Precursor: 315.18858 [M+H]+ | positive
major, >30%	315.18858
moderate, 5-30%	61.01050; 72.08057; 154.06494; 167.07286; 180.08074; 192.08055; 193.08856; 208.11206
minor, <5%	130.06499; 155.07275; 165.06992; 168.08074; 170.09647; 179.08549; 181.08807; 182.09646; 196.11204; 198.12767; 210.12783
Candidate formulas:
C18H28ClFO (+0.1 ppm), C19H26N2S (-1.2 ppm), C15H29ClF2O2 (-3.5 ppm), C10H26N4O7 (+3.7 ppm), C21H27Cl (+3.7 ppm); 12 CHNOPSFCl formulas within 5 ppm
Candidate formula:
C19H26N2S
Fragment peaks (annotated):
208.11206 C15H14N+; 193.08856 C14H11N+; 192.08055 C14H10N+; 180.08074 C13H10N+; 167.07286 C12H9N+; 154.06494 C11H8N+; 72.08057 C4H10N+; 61.01050 C2H5S+
Number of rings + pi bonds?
8
Proposed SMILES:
CCCN1CC(CSC)CC2c3cccc4[nH]cc(c34)CC21
What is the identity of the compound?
pergolide
Instrument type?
Orbitrap ID-X
CE:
merged NCE 20/45/60
